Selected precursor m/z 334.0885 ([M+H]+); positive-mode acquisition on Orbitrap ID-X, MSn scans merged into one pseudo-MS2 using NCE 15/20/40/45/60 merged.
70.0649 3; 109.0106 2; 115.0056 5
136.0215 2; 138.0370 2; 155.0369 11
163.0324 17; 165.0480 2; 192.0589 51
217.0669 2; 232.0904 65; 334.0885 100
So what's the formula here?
C15H16ClN5S
To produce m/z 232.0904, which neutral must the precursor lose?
C3H3ClN2
Give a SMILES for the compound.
Cc1sc2ncnc(N3CC(Cn4cc(Cl)cn4)C3)c2c1C
